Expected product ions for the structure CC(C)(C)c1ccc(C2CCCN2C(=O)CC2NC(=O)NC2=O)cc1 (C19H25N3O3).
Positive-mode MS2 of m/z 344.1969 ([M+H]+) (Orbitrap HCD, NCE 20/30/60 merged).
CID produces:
- over 30%: 57.0697 [C4H9+], 344.1959 [C19H26N3O3+], 327.1699 [C19H23N2O3+], 174.0913 [C11H12NO+], 70.0649 [C4H8N+], 131.0854 [C10H11+], 187.1480 [C14H19+]
- 5 to 30%: 273.1961 [C17H25N2O+], 288.1343 [C15H18N3O3+], 271.1076 [C15H15N2O3+], 210.0873 [C9H12N3O3+], 129.0697 [C10H9+]
